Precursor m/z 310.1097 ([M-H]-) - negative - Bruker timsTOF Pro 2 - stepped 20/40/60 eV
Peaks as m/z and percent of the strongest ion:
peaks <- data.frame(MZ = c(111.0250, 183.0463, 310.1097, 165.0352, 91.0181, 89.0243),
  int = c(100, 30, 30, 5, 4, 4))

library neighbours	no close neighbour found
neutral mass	311.1169
formula	C15H18FNO5
fragments	111.0250 C6H4FO-; 91.0181 C6H3O-; 89.0243 C3H5O3-
rdbe	7
groups	carboxylic acid; amide; benzene ring; morpholine; aryl fluoride
name	2-{4-[2-(3-fluorophenoxy)propanoyl]morpholin-2-yl}acetic acid
smiles	C1CN(C(=O)C(C)Oc2cccc(F)c2)CC(CC(=O)O)O1
